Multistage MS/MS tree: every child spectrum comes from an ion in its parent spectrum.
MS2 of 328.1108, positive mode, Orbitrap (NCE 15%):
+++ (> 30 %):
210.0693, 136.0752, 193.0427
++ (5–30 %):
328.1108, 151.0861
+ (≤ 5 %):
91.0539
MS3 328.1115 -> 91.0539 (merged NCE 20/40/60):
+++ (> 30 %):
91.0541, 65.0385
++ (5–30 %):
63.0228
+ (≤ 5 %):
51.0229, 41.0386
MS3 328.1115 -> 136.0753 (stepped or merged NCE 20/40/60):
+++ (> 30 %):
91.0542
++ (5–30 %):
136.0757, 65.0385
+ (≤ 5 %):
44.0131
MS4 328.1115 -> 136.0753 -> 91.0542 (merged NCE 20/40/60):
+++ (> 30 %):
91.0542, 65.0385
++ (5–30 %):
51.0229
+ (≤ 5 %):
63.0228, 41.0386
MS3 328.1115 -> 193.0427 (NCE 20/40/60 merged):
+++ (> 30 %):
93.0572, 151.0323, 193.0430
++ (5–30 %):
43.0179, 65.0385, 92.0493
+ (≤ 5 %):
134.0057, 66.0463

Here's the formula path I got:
C17H18N3O2S+ -(C10H11N3O2S)-> C7H7+
C17H18N3O2S+ -(C9H8N2OS)-> C8H10NO+ -(CH3NO)-> C7H7+
C17H18N3O2S+ -(C8H9NO)-> C9H9N2OS+
How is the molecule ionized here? [M+H]+. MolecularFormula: C17H17N3O2S. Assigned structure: CC(=O)Nc1cccc(NC(=S)NC(=O)Cc2ccccc2)c1.
